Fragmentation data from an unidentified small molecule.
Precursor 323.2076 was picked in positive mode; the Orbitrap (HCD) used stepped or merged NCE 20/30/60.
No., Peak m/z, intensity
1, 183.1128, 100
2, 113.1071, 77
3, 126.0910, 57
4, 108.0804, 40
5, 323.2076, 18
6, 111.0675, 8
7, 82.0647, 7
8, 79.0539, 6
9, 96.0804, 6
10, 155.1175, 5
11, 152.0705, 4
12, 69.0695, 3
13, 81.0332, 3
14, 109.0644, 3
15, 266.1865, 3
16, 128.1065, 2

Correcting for [M+H]+, the parent compound comes out at 323.2076 - 1.0073 = 322.2003 Da.
Candidates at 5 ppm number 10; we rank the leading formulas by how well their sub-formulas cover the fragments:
C16H26N4O3 -0.5 ppm, 100%
C9H26N10OS -2.6 ppm, 100%
C10H27N8O2P +2.7 ppm, 99%
Fragment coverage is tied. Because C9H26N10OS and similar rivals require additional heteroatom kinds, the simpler C16H26N4O3 is chosen (-0.5 ppm; RDBE 6).
Here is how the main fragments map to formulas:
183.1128 C9H15N2O2+, loss of C7H12N2O
126.0910 C7H12NO+, loss of C9H15N3O2
113.1071 C6H13N2+, loss of C10H14N2O3
108.0804 C7H10N+, loss of C9H17N3O3
82.0647 C5H8N+, loss of C11H19N3O3
The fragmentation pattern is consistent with CC(C)CCc1noc(CNC2C(=O)NCC23CCOCC3)n1, formula C16H26N4O3.
Without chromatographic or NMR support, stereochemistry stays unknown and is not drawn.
